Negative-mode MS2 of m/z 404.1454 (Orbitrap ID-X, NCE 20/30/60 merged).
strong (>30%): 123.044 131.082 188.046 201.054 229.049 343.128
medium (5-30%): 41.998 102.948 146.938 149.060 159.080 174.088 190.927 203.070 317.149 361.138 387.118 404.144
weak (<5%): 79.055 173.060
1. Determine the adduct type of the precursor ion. [M-H]-
2. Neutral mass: 405.1536
3. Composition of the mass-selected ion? C19H22N3O7-
4. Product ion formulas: 343.128 C18H19N2O5-; 229.049 C13H9O4-; 131.082 C5H11N2O2-
5. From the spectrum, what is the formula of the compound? C19H23N3O7
6. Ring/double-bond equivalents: 10
7. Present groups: carboxylic acid; amide; phenol; urea; benzene ring
8. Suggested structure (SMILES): Cc1cc(O)c2c(C)c(CC(=O)NC(CCCNC(N)=O)C(=O)O)c(=O)oc2c1
9. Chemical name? EiM07-28518
